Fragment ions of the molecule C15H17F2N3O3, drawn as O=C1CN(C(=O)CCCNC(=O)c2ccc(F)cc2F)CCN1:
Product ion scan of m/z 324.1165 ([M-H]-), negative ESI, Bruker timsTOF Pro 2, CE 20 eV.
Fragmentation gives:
#            Mass         I
======================================
1            113.022      123
2            204.044      74
3            204.048      88
4            210.088      999
5            304.111      228
6            324.115      91
